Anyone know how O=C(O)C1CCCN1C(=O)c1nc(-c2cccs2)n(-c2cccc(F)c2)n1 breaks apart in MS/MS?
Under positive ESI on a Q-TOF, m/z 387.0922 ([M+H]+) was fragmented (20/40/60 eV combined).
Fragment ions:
below 5%:
343.0899	83.0296	135.0015
5-30%:
95.0297	107.0296	108.0251	274.0268	163.0305
above 30% of base peak:
272.0291	387.0932	341.0866	135.0362
CCS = 188.1
